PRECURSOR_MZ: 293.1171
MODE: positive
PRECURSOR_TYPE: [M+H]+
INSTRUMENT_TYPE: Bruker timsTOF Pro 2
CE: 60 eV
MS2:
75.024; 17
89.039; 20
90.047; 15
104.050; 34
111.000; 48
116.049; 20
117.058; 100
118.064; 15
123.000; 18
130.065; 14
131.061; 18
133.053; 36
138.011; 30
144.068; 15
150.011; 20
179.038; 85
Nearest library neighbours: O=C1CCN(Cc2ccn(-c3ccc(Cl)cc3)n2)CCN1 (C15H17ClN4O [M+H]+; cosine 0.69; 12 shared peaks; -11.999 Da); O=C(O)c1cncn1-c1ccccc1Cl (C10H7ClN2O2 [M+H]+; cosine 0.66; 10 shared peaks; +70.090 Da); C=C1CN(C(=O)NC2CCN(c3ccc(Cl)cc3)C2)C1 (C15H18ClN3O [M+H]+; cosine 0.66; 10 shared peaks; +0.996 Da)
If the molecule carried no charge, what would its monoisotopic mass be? 292.1091
What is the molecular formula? C14H17ClN4O
Count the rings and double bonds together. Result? 8
Deduced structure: CC(C)CCn1cc(C(=O)Nc2ccccc2Cl)nn1
Structure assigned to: N-(2-chlorophenyl)-1-(3-methylbutyl)-1H-1,2,3-triazole-4-carboxamide
